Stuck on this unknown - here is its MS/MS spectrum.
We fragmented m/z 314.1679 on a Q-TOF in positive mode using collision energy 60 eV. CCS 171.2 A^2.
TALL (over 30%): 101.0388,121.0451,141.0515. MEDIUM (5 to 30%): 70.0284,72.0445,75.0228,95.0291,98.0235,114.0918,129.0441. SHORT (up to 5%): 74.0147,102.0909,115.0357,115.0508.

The [M+H]+ assignment implies a neutral mass of 314.1679 - 1.0073 = 313.1606 Da.
Mass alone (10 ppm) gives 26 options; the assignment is C15H21F2N3O2, error +1.4 ppm, RDBE 6.
Annotated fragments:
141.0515 C8H7F2+, loss of C7H15N3O2
121.0451 C8H6F+, loss of C7H16FN3O2
101.0388 C8H5+, loss of C7H17F2N3O2
72.0445 C3H6NO+, loss of C12H16F2N2O
70.0284 C3H4NO+, loss of C12H18F2N2O
Fragmentation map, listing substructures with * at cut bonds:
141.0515 *CCc1ccc(F)cc1F
All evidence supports C15H21F2N3O2 with the connectivity C(Cc1ccc(F)cc1F)NC(=O)NCCC(=O)NC(C)C.
